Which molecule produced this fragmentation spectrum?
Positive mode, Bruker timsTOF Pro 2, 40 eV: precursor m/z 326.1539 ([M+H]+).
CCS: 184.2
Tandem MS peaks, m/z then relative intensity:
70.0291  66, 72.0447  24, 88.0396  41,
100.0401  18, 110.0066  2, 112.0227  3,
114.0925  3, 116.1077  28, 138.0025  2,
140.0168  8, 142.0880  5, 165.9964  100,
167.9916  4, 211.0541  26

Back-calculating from [M+H]+, 326.1539 - 1.0073 yields a neutral mass of 325.1466 Da.
Formula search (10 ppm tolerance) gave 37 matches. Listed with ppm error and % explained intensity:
C15H23N3O3S +1.9 ppm, 99%
C9H24N7O2PS +5.1 ppm, 98%
C12H21F2N3O5 +5.2 ppm, 98%
C15H20FN3O4 +8.7 ppm, 96%
Alternative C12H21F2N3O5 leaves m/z 138.0025 unexplained; C15H23N3O3S annotates it as C6H4NOS+.
Preferred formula C15H23N3O3S -- +1.9 ppm, RDBE 6, strongest fragment support.
Proposed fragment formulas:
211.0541 C9H11N2O2S+, loss of C6H13NO
165.9964 C7H4NO2S+, loss of C8H20N2O
116.1077 C6H14NO+, loss of C9H10N2O2S
88.0396 C3H6NO2+, loss of C12H18N2OS
70.0291 C3H4NO+, loss of C12H20N2O2S
Possible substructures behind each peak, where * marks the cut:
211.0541 *C(=O)Nc1cc(C(=O)NCC)sc1C
165.9964 *C(=O)Nc1cc(C(*)=O)sc1C
116.1077 *N1CCOCC1CC
70.0291 *C(=O)NCC
Hence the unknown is CCNC(=O)c1cc(NC(=O)N2CCOCC2CC)c(C)s1, corresponding to C15H23N3O3S.
